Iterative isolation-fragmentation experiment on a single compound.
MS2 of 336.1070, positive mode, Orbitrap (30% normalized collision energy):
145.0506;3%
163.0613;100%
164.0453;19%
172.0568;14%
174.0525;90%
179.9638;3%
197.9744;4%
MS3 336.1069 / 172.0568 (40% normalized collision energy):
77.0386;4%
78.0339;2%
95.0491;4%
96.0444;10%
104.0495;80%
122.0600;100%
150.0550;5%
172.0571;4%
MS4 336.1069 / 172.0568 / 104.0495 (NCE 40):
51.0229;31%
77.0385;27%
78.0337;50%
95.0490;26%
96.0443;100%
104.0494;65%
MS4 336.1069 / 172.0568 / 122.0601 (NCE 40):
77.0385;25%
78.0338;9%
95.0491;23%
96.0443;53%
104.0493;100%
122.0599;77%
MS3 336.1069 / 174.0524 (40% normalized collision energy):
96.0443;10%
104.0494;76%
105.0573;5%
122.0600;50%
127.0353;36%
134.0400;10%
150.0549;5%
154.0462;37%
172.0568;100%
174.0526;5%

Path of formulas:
C15H13F3N5O+, minus C7H6N4O gives C8H7F3N+
Ion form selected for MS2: [M+H]+. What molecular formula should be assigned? C15H12F3N5O. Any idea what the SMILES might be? CC(NC(=O)c1ccnc2ccnn12)c1ccc(C(F)(F)F)nc1.
